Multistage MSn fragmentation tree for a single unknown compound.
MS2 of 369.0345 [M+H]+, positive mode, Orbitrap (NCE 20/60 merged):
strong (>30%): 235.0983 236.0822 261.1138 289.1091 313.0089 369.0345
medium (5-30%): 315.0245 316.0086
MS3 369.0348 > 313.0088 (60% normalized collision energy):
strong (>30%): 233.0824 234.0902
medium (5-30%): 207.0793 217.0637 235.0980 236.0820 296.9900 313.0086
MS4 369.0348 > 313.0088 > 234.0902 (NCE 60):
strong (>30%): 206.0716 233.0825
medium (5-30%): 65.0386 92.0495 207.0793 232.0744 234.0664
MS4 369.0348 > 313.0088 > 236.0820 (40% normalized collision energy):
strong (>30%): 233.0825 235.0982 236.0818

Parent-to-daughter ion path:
C17H14BrN4O+ -(C3H4O)-> C14H10BrN4+ -(Br)-> C14H10N4+
{"formula": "C17H13BrN4O", "class": "Diazanaphthalenes / Benzodiazines", "smiles": "c12cc(NC(=O)C=C)ccc1ncnc2Nc1cccc(Br)c1"}
